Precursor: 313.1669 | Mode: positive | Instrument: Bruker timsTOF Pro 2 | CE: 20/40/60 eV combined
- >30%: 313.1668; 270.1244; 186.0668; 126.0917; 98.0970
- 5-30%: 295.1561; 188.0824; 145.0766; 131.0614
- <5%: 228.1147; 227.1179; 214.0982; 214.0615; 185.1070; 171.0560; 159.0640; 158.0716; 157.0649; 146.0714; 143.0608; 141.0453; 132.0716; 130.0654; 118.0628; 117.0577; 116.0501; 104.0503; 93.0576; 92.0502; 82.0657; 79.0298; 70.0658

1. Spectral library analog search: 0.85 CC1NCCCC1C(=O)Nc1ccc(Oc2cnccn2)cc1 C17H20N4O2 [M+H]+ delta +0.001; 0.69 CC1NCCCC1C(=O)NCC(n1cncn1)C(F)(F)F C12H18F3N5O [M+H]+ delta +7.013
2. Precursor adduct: [M+H]+
3. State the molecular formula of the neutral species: C17H20N4O2
4. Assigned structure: CC1NCCCC1C(=O)Nc1ccc(Oc2ncccn2)cc1
